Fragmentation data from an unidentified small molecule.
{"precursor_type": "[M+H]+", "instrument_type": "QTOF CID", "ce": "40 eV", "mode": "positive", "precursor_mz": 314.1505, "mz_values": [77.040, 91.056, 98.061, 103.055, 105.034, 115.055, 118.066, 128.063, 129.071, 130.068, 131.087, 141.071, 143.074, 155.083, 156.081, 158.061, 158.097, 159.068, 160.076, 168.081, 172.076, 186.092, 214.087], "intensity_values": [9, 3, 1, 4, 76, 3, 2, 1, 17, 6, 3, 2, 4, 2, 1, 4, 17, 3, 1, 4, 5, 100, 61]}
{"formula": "C17H19N3O3", "smiles": "O=C1CN(C(=O)CCCc2ncc(-c3ccccc3)o2)CCN1"}
